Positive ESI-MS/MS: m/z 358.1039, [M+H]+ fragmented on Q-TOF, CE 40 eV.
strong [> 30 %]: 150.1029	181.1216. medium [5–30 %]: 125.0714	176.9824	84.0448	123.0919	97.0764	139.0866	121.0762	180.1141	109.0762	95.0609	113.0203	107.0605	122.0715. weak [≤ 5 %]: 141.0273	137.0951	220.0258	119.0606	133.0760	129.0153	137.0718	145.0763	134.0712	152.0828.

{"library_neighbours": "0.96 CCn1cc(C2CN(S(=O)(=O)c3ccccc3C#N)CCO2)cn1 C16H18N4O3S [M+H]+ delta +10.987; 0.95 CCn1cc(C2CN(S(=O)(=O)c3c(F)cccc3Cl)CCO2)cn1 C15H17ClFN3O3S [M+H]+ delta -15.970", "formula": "C15H17F2N3O3S", "fragments": "176.9824 C6H3F2O2S+, 150.1029 C8H12N3+, 125.0714 C6H9N2O+, 123.0919 C7H11N2+, 84.0448 C4H6NO+", "smiles": "c1c(F)ccc(F)c1S(=O)(=O)N1CCOC(c2cnn(CC)c2)C1"}
